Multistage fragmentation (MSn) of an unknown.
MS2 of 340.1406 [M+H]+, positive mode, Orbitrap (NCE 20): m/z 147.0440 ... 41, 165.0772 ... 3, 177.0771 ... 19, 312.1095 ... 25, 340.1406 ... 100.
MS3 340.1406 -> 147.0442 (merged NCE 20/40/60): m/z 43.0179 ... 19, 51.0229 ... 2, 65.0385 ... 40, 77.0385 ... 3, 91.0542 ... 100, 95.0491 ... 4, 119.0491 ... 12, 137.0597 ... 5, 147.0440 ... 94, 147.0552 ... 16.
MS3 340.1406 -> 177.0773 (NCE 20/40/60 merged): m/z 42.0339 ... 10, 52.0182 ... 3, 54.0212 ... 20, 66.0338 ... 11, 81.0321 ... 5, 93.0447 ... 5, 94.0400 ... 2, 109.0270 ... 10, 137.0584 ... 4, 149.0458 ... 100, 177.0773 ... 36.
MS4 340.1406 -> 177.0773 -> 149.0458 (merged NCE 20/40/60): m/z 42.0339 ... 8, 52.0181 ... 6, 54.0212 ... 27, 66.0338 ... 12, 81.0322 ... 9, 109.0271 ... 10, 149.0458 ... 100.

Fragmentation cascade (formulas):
C17H18N5O3+ -(C8H11N5O)-> C9H7O2+
C17H18N5O3+ -(C9H9NO2)-> C8H9N4O+ -(C2H4)-> C6H5N4O+
{"formula": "C17H17N5O3", "smiles": "c1(C(C)=O)ccc(C(=O)NCc2nnc3c(OCC)nccn23)cc1"}
